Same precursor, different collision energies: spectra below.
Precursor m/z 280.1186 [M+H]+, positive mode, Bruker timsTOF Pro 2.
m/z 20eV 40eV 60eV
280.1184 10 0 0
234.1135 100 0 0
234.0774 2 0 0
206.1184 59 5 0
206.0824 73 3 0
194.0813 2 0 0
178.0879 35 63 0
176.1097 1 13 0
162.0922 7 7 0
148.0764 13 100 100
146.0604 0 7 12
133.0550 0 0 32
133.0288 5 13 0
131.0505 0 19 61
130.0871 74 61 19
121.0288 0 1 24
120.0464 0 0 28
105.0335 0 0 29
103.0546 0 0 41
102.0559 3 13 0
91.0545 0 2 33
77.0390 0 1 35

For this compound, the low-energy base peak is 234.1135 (C13H16NO3+) and the high-energy base peak is 148.0764 (C9H10NO+).
Q: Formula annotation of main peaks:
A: 234.1135 C13H16NO3+; 206.1184 C12H16NO2+; 206.0824 C11H12NO3+; 178.0879 C10H12NO2+; 176.1097 C11H14NO+; 148.0764 C9H10NO+; 146.0604 C9H8NO+; 133.0550 C8H7NO+
Q: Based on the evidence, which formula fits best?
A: C14H17NO5
Q: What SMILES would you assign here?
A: CCOCC(=O)N1CCOc2ccccc2C1C(=O)O
